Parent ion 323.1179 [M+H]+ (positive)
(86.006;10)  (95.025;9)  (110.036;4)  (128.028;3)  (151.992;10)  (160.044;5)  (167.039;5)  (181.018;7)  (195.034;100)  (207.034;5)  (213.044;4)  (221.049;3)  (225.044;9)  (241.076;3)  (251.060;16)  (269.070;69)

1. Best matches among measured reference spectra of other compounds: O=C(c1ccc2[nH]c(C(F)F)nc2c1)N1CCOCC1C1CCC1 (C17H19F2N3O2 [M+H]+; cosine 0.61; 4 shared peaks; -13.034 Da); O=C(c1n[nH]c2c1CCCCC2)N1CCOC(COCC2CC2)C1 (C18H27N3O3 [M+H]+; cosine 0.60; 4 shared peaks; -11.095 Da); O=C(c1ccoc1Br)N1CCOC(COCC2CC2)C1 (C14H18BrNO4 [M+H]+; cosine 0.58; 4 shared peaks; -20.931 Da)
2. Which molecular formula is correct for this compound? C14H18N4O3S
3. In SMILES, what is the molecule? c1cc(-c2nnc(N3CCOC(COCC4CC4)C3)s2)no1
4. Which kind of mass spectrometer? Bruker timsTOF Pro 2
5. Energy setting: 40 eV
6. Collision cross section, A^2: 169.9
